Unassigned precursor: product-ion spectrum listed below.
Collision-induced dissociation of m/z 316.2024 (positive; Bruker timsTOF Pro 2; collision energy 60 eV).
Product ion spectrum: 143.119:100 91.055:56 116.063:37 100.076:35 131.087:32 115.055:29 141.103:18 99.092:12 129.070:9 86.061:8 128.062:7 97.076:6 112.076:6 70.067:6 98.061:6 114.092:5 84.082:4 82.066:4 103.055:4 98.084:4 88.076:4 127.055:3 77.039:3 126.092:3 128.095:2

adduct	[M+H]+
formula	C18H25N3O2
smiles	O=C(NCc1ccc(C2CC2)cc1)N1CCN2CCOCC2C1
